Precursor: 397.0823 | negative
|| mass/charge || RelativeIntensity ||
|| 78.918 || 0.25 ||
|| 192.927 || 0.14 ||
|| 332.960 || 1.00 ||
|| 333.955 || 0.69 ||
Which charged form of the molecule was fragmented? [M+Cl]-. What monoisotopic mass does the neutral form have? 362.1125. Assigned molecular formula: C16H16F2N6S. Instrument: Orbitrap ID-X. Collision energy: 20% (normalized).
